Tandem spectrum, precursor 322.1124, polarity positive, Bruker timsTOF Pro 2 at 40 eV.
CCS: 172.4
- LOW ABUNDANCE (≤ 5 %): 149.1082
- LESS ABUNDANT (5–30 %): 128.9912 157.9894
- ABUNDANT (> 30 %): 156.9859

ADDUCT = [M+H]+
NEUTRAL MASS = 321.1044
FORMULA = C16H17ClFN3O
FRAGMENTS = 156.9859 C7H3ClFO+, 128.9912 C6H3ClF+
SMILES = Cc1n[nH]c(C)c1C1CCCN1C(=O)c1ccc(F)cc1Cl
